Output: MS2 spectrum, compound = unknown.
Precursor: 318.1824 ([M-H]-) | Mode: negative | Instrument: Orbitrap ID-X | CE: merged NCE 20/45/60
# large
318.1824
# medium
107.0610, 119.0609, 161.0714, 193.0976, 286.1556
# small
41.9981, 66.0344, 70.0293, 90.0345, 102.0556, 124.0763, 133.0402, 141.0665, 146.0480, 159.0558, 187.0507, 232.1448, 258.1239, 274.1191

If [M-H]- is correct, the neutral compound is 318.1824 + 1.0073 = 319.1897 Da.
Neutral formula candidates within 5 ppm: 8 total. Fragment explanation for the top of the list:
C17H25N3O3 +0.3 ppm, 100%
C10H25N9OS -1.9 ppm, 52%
C11H26N7O2P +3.5 ppm, 56%
On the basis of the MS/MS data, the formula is C17H25N3O3 (+0.3 ppm; 7 rings and double bonds).
Assigned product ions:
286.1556 C16H20N3O2-, loss of methanol (CH4O)
232.1448 C13H18N3O-, loss of C4H6O2
193.0976 C10H13N2O2-, loss of C7H11NO
161.0714 C9H9N2O-, loss of C8H15NO2
159.0558 C9H7N2O-, loss of C8H17NO2
133.0402 C7H5N2O-, loss of C10H19NO2
124.0763 C7H10NO-, loss of C10H14N2O2
119.0609 C7H7N2-, loss of C10H17NO3
107.0610 C6H7N2-, loss of C11H17NO3
Fragment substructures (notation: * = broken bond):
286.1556 *C(C)C(=O)Nc1cccc(NC(=O)CCC2CCNC2)c1
232.1448 *Nc1cccc(NC(=O)CCC2CCNC2)c1
193.0976 *Nc1cccc(NC(=O)C(C)OC)c1
124.0763 *C(=O)CCC1CCNC1
Pretty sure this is COC(C)C(=O)Nc1cccc(NC(=O)CCC2CCNC2)c1 - formula checks out as C17H25N3O3.
Stereochemical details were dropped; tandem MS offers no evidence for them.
